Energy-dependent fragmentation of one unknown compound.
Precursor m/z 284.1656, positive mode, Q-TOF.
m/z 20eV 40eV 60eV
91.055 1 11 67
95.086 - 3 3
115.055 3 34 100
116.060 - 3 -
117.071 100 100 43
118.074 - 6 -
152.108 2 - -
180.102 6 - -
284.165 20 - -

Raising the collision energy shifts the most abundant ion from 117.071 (C9H9+) to 115.055 (C9H7+).
Q: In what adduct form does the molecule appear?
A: [M+H]+
Q: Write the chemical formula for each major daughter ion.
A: 117.071 C9H9+; 115.055 C9H7+; 91.055 C7H7+
Q: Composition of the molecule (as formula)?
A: C18H21NO2
Q: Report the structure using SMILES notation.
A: O=C1CC2(CCCCC2)C(=O)N1CC=Cc1ccccc1
